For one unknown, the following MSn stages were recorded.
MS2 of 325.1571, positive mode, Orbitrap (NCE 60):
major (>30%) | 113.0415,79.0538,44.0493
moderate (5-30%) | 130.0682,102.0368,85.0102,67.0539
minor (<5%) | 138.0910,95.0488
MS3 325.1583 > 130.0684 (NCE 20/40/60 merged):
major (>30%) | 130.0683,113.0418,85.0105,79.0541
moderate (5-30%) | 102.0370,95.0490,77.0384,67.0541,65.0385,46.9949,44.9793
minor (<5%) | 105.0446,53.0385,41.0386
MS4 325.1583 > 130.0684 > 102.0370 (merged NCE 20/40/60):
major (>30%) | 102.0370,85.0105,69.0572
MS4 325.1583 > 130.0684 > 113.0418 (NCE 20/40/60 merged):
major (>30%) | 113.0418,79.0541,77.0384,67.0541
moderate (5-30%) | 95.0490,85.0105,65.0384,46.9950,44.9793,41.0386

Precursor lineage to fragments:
C16H25N2O3S+ -(C10H13NO3)-> C6H12NS+ -(C2H4)-> C4H8NS+
C16H25N2O3S+ -(C10H13NO3)-> C6H12NS+ -(H3N)-> C6H9S+
adduct	[M+H]+
formula	C16H24N2O3S
smiles	COC1(CNC(=O)NCCOc2ccccc2)CCSCC1
